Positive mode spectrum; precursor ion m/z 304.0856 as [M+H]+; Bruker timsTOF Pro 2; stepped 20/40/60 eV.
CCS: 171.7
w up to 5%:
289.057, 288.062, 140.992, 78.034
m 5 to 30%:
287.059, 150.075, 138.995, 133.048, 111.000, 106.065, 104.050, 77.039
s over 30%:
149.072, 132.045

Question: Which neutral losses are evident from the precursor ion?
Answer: H3N (ammonia) to 287.059
Question: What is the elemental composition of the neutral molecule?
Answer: C15H14ClN3O2
Question: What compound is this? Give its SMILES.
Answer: NC(=O)Nc1cccc(CNC(=O)c2ccc(Cl)cc2)c1
